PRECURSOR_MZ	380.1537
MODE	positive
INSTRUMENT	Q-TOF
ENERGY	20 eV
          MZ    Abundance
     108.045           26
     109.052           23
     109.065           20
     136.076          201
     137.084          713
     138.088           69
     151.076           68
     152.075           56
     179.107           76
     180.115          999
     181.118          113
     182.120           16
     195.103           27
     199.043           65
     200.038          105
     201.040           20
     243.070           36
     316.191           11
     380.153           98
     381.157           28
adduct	[M+H]+
neutral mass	379.1453
precursor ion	C19H26NO5S+
formula	C19H25NO5S
smiles	CCOc1cc(S(=O)(=O)Nc2ccccc2OCC)c(OCC)cc1C
